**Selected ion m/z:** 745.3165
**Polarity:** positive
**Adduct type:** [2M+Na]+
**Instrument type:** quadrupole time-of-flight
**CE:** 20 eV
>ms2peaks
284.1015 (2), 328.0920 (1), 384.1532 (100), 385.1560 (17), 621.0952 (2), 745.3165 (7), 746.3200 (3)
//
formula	C18H23N3O5
fragments	384.1532 C18H23N3NaO5+
groups	amide, carbamate, benzene ring, pyrrolidine
smiles	Cn1c(=O)oc2cc(NC(=O)C3CCN(C(=O)OC(C)(C)C)C3)ccc21
